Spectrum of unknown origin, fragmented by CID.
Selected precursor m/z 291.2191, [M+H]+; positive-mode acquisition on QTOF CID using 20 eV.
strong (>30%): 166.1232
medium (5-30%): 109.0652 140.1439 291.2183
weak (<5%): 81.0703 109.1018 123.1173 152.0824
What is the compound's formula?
C16H26N4O
Groups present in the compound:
urea; pyrrolidine; pyrazole
Report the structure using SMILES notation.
CC1CN(C(=O)NCCc2cnn(C)c2)C2CCCCC12
What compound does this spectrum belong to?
3-methyl-N-[2-(1-methyl-1H-pyrazol-4-yl)ethyl]-octahydro-1H-indole-1-carboxamide
